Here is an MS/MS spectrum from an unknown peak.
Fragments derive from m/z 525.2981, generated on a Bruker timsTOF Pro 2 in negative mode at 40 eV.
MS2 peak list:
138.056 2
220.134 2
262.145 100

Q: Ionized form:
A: [2M-H]-
Q: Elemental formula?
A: C15H21NO3
Q: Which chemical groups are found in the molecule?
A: amide; phenol; benzene ring
Q: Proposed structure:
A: O=C(CC1CCCCC1)NCc1cc(O)cc(O)c1
